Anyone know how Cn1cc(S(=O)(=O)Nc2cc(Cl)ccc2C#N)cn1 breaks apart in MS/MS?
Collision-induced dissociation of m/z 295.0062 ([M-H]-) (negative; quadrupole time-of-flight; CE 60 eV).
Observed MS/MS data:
81.0464, Intensität 29 "C4H5N2-";
87.0115, Intensität 18 "C6HN-";
113.0139, Intensität 76 "C7HN2-";
114.0220, Intensität 53 "C7H2N2-";
115.0300, Intensität 83 "C7H3N2-";
148.9908, Intensität 100 "C7H2ClN2-";
151.0070, Intensität 84 "C7H4ClN2-";
153.0331, Intensität 37
CCS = 162.5
